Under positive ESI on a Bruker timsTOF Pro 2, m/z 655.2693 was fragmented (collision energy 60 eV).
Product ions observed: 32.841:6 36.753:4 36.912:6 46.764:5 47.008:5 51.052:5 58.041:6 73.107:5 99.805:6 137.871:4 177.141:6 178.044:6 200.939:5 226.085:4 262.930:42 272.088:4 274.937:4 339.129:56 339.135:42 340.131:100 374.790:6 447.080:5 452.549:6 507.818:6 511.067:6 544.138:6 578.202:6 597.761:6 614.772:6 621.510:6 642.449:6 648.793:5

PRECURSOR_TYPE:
[2M+Na]+
Write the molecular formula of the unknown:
C15H19F3N2O2
What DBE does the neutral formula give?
6
Top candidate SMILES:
COc1ccccc1CC1CCCN1C(=O)NCC(F)(F)F
